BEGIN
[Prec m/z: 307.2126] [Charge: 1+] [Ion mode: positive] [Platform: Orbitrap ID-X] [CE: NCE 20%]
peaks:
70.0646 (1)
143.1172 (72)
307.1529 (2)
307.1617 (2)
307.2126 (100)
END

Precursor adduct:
[M+H]+
What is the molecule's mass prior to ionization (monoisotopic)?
306.2056
Possible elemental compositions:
C16H26N4O2 (-0.8 ppm), C11H27ClN8 (+2.0 ppm), C15H30O6 (+3.5 ppm), C9H23FN10O (+4.2 ppm), C13H27FN4O3 (-4.6 ppm); 7 CHNOPSFCl formulas within 5 ppm
MolecularFormula:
C16H26N4O2
Molecular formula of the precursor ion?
C16H27N4O2+
Structure, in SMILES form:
c1(N(C)C)ccc(NC(=O)CN2CCN(CCO)CC2)cc1
